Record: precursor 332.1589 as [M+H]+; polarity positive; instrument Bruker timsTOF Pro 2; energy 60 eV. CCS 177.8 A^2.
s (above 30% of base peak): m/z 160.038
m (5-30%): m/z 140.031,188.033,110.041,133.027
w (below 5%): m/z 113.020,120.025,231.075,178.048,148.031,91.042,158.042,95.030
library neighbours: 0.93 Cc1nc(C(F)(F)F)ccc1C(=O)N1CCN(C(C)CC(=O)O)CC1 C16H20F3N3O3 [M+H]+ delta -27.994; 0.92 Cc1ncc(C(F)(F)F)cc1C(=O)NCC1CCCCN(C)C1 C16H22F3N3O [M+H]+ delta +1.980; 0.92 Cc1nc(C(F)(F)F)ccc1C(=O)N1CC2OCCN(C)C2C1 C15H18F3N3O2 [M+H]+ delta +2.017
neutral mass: 331.1508
candidate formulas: C12H21F4N3O3 (-0.8 ppm), C15H20F3N3O2 (+2.6 ppm), C10H27ClN5O3P (-7.2 ppm), C12H21N5O6 (+7.4 ppm), C14H22FN3O5 (-8.2 ppm); 45 CHNOPSFCl formulas within 10 ppm
formula: C15H20F3N3O2
fragments: 231.075 C10H10F3N2O+, 188.033 C8H5F3NO+, 160.038 C7H5F3N+, 120.025 C7H3FN+
rdbe: 6
smiles: Cc1nc(C(F)(F)F)ccc1C(=O)NCCN1CCOCC1C
